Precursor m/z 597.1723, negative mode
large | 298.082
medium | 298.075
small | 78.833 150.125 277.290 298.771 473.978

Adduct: [2M-H]-
Formula: C15H13N3O4
Precursor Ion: C30H25N6O8-
Fragments: 298.082 C15H12N3O4-
Instrument: Bruker timsTOF Pro 2
Collision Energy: 20 eV
Ccs: 234.8
